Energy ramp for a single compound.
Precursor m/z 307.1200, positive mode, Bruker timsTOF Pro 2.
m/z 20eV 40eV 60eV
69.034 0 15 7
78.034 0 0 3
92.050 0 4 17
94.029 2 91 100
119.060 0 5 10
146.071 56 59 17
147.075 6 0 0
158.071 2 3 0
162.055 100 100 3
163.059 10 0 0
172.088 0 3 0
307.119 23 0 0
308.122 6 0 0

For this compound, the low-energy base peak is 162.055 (C9H8NO2+) and the high-energy base peak is 94.029 (C5H4NO+).
- Note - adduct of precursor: [M+H]+
- Fragment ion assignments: 162.055 C9H8NO2+, 146.071 C8H8N3+, 94.029 C5H4NO+, 92.050 C6H6N+, 69.034 C4H5O+
- Composition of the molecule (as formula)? C17H14N4O2
- Structure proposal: Cc1oc(-c2ccco2)nc1Cn1ccnc1-c1ccccn1
